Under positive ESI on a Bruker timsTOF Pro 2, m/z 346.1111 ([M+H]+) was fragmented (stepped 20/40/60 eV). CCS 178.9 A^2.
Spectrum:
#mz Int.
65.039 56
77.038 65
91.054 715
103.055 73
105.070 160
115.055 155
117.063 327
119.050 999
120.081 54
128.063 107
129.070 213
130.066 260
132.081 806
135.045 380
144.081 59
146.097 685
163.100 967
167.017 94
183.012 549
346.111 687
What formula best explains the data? C18H19NO4S
Structure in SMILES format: O=S(=O)(c1ccc2c(c1)CCO2)N1CCOC(c2ccccc2)C1
Identify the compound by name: 4-(2,3-dihydro-1-benzofuran-5-sulfonyl)-2-phenylmorpholine
